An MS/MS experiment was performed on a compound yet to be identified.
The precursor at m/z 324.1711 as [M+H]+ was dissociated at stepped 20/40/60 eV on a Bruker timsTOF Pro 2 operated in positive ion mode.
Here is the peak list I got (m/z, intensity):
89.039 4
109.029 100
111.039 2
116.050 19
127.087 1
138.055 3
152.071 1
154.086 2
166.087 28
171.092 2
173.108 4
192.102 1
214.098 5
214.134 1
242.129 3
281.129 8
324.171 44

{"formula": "C19H21N3O2", "smiles": "c1(C(=O)N2CCCN(Cc3ccc(C#N)cc3)CC2)ccc(C)o1"}
